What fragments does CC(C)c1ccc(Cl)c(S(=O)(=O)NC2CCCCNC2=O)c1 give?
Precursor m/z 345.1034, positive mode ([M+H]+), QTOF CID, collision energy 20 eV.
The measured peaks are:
m/z	norm. int.	annotation
345.104	100	C15H22ClN2O3S+
327.093	23	C15H20ClN2O2S+
317.109	9	C14H22ClN2O2S+
300.082	22	C14H19ClNO2S+
299.098	5	C14H20ClN2OS+
217.009	4	C9H10ClO2S+
201.014	36	C9H10ClOS+
191.049	23
181.054	2
111.092	22	C6H11N2+
84.081	78	C5H10N+
CCS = 179.3
